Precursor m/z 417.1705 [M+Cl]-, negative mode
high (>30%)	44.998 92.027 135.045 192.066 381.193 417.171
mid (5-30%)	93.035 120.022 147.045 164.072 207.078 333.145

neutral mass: 382.2005
formula: C21H26N4O3
fragments: 381.193 C21H25N4O3-; 192.066 C10H10NO3-; 135.045 C8H7O2-
neutral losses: ClH (hydrogen chloride) to 381.193
smiles: COc1cccc(C(=O)NCC(=O)NCC2CCN(c3ccncc3)CC2)c1
instrument: Orbitrap ID-X, MSn scans merged into one pseudo-MS2
collision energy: NCE 20/30/40/60 merged
